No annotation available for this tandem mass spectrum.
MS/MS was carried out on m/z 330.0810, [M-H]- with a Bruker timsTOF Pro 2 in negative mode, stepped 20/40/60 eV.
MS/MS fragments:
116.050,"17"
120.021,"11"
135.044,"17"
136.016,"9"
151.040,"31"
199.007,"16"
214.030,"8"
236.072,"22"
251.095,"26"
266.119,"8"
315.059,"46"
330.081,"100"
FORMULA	C17H17NO4S
SMILES	COc1cc(C)c(S(=O)(=O)Cc2ccc(C#N)cc2)cc1OC
NAME	4-[(4,5-dimethoxy-2-methylbenzenesulfonyl)methyl]benzonitrile
